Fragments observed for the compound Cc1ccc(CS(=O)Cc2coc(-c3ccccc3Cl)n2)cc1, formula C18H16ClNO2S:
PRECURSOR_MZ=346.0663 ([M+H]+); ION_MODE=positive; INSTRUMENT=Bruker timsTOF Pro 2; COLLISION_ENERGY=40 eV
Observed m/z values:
Major [> 30 %]: [105.0706]
Moderate [5–30 %]: [77.0388; 79.0543; 137.0161; 193.0294]
Minor [≤ 5 %]: [103.0548; 138.0134]
CCS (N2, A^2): 166.1
